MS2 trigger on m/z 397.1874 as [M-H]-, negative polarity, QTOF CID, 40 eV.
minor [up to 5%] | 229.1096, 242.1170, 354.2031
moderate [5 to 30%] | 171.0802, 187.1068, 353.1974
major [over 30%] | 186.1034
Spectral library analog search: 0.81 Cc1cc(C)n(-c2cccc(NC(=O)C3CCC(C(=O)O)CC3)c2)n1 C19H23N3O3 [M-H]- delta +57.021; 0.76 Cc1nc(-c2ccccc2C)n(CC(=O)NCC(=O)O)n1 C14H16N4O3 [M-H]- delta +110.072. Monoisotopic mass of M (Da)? 398.1954. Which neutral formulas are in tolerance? C20H30O8 (+1.5 ppm), C21H26N4O4 (-1.8 ppm), C21H32ClFN2S (-3.0 ppm), C19H31FN4S2 (-6.9 ppm), C15H32FN4O3PS (+7.5 ppm); 86 CHNOPSFCl formulas within 10 ppm. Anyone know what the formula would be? C21H26N4O4. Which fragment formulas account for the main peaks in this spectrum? 353.1974 C20H25N4O2-; 186.1034 C11H12N3-. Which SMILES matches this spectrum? Cc1nn(C)c2nc(C3CC3)cc(C(=O)N3CC(C(=O)O)C(C4CCOC4)C3)c12.
